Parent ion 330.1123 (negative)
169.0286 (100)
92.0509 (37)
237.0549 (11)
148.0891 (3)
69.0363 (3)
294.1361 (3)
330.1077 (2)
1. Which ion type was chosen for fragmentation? [M-H]-
2. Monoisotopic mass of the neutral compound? 331.1200
3. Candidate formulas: C8H22ClN7O3S (+0.7 ppm), C16H18ClN5O (-1.2 ppm), C8H20Cl2FN9 (-2.1 ppm), C10H22FN3O6S (-5.3 ppm), C16H17N3O5 (+8.3 ppm); 55 CHNOPSFCl formulas within 10 ppm
4. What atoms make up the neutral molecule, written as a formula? C16H18ClN5O
5. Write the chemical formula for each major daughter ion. 237.0549 C10H10ClN4O-; 169.0286 C6H6ClN4-; 92.0509 C6H6N-
6. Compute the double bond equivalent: 10
7. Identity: 1-(6-amino-5-chloropyrimidin-4-yl)-N-phenylpiperidine-3-carboxamide
8. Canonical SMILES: Nc1ncnc(N2CCCC(C(=O)Nc3ccccc3)C2)c1Cl
9. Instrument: Bruker timsTOF Pro 2
10. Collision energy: 40 eV
11. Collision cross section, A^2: 179.8
